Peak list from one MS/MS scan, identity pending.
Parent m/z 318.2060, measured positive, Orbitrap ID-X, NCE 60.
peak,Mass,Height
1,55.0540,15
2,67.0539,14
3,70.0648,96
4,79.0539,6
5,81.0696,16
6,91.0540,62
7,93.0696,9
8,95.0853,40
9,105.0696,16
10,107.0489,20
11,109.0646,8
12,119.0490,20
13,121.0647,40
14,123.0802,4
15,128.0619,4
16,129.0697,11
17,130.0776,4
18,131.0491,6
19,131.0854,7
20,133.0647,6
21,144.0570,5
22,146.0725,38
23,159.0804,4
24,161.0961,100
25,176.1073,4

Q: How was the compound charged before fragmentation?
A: [M+H]+
Q: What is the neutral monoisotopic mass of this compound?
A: 317.1991
Q: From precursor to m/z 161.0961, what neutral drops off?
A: C8H15NO2
Q: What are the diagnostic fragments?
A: 91.0540 = benzyl/tropylium, 70.0648 = pyrrolinium (proline/pyrrolidine immonium)
Q: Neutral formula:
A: C19H27NO3
Q: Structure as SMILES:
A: COc1ccccc1C1CCCN1C(=O)CC1(O)CCCCC1
